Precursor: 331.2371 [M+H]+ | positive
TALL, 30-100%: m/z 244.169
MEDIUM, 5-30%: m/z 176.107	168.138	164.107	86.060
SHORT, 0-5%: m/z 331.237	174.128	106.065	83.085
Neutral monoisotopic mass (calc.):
330.2307
What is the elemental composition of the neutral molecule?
C20H30N2O2
Parent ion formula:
C20H31N2O2+
Which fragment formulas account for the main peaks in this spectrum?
244.169 C16H22NO+, 176.107 C11H14NO+, 168.138 C10H18NO+
Degree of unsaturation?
7
Compound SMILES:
CC(C)NC(=O)C1(c2ccc(NC(=O)C(C)C)cc2)CCCCC1
Instrument:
Orbitrap ID-X
Energy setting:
NCE 30
